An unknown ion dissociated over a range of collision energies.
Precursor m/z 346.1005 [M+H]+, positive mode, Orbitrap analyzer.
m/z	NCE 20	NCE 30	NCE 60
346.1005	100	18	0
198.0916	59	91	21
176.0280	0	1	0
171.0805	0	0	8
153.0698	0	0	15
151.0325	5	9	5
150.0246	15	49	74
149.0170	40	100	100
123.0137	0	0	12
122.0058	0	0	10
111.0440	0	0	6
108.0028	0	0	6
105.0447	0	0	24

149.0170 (C7H5N2S+) becomes the base peak at high energy, while 346.1005 (C20H16N3OS+) holds that role at low energy.
{"formula": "C20H15N3OS", "smiles": "C(=NNc1nc2ccccc2s1)c1cccc(Oc2ccccc2)c1"}
